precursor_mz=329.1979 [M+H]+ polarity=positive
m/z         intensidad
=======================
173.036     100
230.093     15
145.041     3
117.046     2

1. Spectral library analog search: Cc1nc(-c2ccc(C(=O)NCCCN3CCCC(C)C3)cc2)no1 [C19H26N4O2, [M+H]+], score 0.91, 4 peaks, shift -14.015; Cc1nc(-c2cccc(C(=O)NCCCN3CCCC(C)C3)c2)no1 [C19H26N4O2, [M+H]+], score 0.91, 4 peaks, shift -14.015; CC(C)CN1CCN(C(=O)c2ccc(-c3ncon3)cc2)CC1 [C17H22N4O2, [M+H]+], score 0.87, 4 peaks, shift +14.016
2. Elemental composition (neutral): C18H24N4O2
3. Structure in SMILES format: n1ocnc1-c1ccc(C(=O)NCC(C)N2CCC(C)CC2)cc1
4. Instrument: Bruker timsTOF Pro 2
5. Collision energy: 40 eV
6. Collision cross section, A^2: 183.6
